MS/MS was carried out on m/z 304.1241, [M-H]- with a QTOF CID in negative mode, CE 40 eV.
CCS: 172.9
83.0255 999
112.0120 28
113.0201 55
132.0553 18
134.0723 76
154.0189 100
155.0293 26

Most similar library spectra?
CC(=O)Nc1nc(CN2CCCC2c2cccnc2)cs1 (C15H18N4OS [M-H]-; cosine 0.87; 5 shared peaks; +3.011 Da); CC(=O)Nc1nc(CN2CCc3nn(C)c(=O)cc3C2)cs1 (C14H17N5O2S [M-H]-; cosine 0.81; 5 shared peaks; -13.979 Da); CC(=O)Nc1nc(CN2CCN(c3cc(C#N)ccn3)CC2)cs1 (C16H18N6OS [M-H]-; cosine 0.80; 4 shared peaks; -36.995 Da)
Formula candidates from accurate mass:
C14H19N5OS (+1.1 ppm), C9H14F3N9 (-3.4 ppm), C13H23NO5S (+5.5 ppm); 28 CHNOPSFCl formulas within 10 ppm
Formula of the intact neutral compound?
C14H19N5OS
Peak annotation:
134.0723 C7H8N3-
In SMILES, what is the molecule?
CC(=O)Nc1nc(CN(Cc2cnn(C)c2)C2CC2)cs1
